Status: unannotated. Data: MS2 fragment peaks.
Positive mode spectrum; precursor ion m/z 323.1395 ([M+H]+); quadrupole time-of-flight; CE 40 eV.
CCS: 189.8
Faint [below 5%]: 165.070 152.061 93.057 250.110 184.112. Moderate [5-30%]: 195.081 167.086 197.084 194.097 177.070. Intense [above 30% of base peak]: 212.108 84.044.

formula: C19H18N2O3
smiles: O=C1CCC(C(=O)Nc2cccc(-c3ccc4c(c3)CCO4)c2)N1
